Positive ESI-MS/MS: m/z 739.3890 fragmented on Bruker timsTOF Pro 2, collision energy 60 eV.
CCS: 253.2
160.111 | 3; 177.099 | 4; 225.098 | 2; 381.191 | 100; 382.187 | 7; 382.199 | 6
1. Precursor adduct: [2M+Na]+
2. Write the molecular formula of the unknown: C19H26N4O3
3. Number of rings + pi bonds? 9
4. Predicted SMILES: CN1CCN(C(=O)C2CCC(C(N)=O)N2Cc2ccccc2)CCC1=O
